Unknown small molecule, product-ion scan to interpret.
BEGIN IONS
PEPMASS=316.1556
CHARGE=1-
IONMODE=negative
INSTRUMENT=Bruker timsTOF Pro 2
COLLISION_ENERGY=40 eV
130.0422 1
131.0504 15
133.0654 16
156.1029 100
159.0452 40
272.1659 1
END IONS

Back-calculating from [M-H]-, 316.1556 + 1.0073 yields a neutral mass of 317.1629 Da.
Mass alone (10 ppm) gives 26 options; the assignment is C18H23NO4, error +0.5 ppm, RDBE 8.
Subformula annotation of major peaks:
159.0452 C10H7O2-, loss of C8H15NO2
156.1029 C8H14NO2-, loss of C10H8O2
133.0654 C9H9O-, loss of C9H13NO3
131.0504 C9H7O-, loss of C9H15NO3
Final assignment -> 3-[1-(3,4-dihydro-2H-1-benzopyran-4-carbonyl)piperidin-3-yl]propanoic acid, C18H23NO4, O=C(O)CCC1CCCN(C(=O)C2CCOc3ccccc32)C1
